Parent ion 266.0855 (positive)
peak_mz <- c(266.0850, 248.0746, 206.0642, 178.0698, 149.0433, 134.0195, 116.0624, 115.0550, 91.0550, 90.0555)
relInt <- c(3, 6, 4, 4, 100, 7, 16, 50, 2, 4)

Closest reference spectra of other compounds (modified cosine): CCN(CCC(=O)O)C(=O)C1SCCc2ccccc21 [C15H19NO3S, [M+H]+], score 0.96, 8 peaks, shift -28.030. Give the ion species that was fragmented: [M+H]+. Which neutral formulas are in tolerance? C10H16FNO4S (-0.7 ppm), C13H15NO3S (+3.6 ppm), C10H14ClF2N3O (-4.2 ppm), C9H15NO8 (-5.8 ppm); 21 CHNOPSFCl formulas within 10 ppm. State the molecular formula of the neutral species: C13H15NO3S. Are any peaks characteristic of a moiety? 91.0550 = benzyl/tropylium. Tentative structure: C(=O)(NCCC(=O)O)C1SCCc2ccccc21. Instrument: Bruker timsTOF Pro 2. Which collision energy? stepped 20/40/60 eV. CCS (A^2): 154.9.
